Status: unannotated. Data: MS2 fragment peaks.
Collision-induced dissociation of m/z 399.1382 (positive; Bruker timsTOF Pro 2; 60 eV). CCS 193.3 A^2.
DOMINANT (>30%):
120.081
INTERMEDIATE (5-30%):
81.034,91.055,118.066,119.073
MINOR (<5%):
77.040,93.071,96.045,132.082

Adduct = [M+H]+
Formula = C21H22N2O4S
Smiles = c1cc(C)ccc1N(CCC(=O)NCc1ccco1)S(=O)(=O)c1ccccc1
Name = N-[(furan-2-yl)methyl]-3-[N-(4-methylphenyl)benzenesulfonamido]propanamide
